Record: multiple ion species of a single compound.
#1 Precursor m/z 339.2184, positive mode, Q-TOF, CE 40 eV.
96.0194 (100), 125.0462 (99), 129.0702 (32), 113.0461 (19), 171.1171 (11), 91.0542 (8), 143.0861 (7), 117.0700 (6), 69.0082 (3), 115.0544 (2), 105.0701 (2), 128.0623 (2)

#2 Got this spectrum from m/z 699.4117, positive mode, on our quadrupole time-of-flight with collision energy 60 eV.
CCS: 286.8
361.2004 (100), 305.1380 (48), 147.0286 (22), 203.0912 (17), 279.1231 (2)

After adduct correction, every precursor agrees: 338.2111 from 339.2184 as [M+H]+, 338.2112 from 699.4117 as [2M+Na]+.
Q: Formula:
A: C20H26N4O
Q: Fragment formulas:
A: from the [M+H]+ precursor, 171.1171 C13H15+, 129.0702 C10H9+, 125.0462 C4H5N4O+, 96.0194 C3H2N3O+, 91.0542 C7H7+
Q: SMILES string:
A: CC(C)(C)n1cnc(C(=O)N2CC3(CCCC3)C2c2ccccc2)n1
